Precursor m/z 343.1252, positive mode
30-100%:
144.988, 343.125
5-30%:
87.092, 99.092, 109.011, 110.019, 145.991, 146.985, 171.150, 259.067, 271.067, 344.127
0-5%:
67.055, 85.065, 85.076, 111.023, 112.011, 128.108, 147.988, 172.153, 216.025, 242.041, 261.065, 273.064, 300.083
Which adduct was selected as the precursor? [M+H]+. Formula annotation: C16H23ClN2O2S. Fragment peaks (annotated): 171.150 C9H19N2O+, 144.988 C6H6ClS+, 110.019 C6H6S+, 109.011 C6H5S+, 87.092 C4H11N2+. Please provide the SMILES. c1cc(Cl)sc1C(C)C(=O)N1CCN(C2CCOCC2)CC1. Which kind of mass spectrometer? Bruker timsTOF Pro 2. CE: stepped 20/40/60 eV. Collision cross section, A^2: 175.2.
